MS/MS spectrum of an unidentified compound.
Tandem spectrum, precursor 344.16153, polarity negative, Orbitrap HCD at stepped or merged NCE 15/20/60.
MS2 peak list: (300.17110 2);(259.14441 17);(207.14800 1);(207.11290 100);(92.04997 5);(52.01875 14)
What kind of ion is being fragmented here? [M-H]-. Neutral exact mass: 345.1689. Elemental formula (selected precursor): C18H22N3O4-. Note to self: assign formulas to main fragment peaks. 259.14441 C15H19N2O2-, 207.11290 C11H15N2O2-, 52.01875 C3H2N-. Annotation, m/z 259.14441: C15H19N2O2-. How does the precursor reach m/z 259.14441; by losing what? C3H3NO2. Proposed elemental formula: C18H23N3O4. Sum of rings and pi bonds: 9. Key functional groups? carboxylic acid; amide; aniline nitrogen; benzene ring. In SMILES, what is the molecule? CC1(C)CC(NC(=O)C2CC(C(=O)O)=NN2c2ccccc2)CCO1.
